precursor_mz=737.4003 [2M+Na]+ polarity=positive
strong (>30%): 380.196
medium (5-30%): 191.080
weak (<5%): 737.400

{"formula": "C20H27N3O3", "smiles": "C12(CC1)CN(C(=O)NCC1CCN(C)C(=O)C1)Cc1ccc(OC)cc12", "instrument": "Bruker timsTOF Pro 2", "collision_energy": "stepped 20/40/60 eV", "ccs": "266.9"}
